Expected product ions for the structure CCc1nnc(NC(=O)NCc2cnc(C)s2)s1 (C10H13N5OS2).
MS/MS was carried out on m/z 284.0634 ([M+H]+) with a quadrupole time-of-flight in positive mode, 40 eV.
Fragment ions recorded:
INTENSE (30-100%): 100.0220	155.0279	156.0238
MODERATE (5-30%): 112.0221	113.0174	113.0299	129.0487	130.0445
FAINT (0-5%): 70.9957	75.0018	86.0064	88.0221	100.9806
